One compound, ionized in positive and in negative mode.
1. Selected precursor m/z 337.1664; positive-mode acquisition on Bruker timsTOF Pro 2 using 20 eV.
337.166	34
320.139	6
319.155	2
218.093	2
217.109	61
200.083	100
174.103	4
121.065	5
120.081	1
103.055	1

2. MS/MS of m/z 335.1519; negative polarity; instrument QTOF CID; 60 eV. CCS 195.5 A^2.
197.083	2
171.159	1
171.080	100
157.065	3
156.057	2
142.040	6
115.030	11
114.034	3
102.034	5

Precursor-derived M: 336.1591 from 337.1664 as [M+H]+, 336.1592 from 335.1519 as [M-H]-.
- Identify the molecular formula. C19H20N4O2
- Peak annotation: from the [M-H]- precursor, 142.040 C8H4N3-, 102.034 C7H4N-
- What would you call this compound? 4-(5-ethyl-1H-1,2,4-triazol-3-yl)-N-(2-hydroxy-1-phenylethyl)benzamide
- What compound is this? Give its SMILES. CCc1nc(-c2ccc(C(=O)NC(CO)c3ccccc3)cc2)n[nH]1
